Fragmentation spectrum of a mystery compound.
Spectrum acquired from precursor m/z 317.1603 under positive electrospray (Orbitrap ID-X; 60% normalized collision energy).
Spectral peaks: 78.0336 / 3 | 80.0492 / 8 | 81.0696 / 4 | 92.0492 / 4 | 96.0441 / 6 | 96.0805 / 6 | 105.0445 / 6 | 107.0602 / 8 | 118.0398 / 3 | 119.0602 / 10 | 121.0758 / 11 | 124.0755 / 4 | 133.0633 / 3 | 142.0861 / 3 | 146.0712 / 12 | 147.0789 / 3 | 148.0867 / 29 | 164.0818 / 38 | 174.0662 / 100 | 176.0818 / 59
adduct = [M+H]+
formula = C16H20N4O3
smiles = Cc1nn(C)c2ncc(C(=O)N3CCCC(CC(=O)O)C3)cc12
